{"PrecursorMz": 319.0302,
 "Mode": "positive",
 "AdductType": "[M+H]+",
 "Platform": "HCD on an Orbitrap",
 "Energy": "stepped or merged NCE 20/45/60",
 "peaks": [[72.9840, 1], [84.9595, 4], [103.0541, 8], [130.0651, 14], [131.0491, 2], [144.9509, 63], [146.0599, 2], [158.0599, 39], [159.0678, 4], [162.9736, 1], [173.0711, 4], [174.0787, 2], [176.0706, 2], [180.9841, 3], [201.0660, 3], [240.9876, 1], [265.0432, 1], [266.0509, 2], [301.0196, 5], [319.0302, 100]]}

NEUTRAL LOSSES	H2O (water) to 301.0196
FORMULA	C15H11ClN2O2S
GROUPS	amide, pyridine, furan, thiophene, aryl chloride
SMILES	O=C(NCc1cncc(-c2ccoc2)c1)c1ccc(Cl)s1
